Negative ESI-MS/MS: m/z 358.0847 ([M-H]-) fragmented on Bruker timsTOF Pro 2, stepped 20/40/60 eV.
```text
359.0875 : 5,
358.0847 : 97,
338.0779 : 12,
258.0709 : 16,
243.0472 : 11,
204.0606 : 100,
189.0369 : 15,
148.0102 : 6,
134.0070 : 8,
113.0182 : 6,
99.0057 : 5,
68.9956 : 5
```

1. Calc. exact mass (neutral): 359.0915
2. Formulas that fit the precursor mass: C15H16F3N3O2S (+1.2 ppm), C20H14ClN5 (-5.0 ppm), C10H23ClN5O3PS (-7.8 ppm), C13H24F2NO2PS2 (-9.6 ppm); 109 CHNOPSFCl formulas within 10 ppm
3. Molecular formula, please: C15H16F3N3O2S
4. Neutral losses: FH (hydrogen fluoride) to 338.0779
5. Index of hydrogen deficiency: 8
6. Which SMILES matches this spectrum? FC(F)(F)COC(C)C(=O)Nc1ccccc1Sc1nccn1C
7. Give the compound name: N-{2-[(1-methyl-1H-imidazol-2-yl)sulfanyl]phenyl}-2-(2,2,2-trifluoroethoxy)propanamide
